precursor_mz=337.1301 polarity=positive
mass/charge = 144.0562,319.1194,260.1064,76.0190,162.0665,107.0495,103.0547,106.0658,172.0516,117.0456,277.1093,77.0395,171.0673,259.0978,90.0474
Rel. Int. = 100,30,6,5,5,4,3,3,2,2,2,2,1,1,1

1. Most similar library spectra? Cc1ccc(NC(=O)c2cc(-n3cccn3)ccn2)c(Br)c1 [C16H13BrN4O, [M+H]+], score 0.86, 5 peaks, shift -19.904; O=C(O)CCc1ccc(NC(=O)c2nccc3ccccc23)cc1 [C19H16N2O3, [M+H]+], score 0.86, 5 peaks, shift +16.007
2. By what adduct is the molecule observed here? [M+H]+
3. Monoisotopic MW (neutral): 336.1222
4. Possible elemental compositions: C18H16N4O3 (+1.7 ppm), C16H21N2O4P (-3.2 ppm), C18H21FO3S (+9.8 ppm); 68 CHNOPSFCl formulas within 10 ppm
5. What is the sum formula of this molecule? C18H16N4O3
6. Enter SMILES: O=C(O)CCc1ccc(NC(=O)c2cc(-n3cccn3)ccn2)cc1
7. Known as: 3-{4-[4-(1H-pyrazol-1-yl)pyridine-2-amido]phenyl}propanoic acid
8. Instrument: Bruker timsTOF Pro 2
9. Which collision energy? 40 eV
10. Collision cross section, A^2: 187.1
